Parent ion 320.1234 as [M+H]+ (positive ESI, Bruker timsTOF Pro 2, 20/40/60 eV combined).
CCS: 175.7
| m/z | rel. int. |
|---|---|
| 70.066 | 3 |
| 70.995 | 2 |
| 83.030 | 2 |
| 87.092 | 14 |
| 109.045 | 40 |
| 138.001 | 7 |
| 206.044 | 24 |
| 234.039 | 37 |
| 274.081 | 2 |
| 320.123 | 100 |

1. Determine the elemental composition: C16H18FN3OS
2. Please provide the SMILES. NC1CCN(C(=O)Cc2csc(Cc3ccc(F)cc3)n2)C1
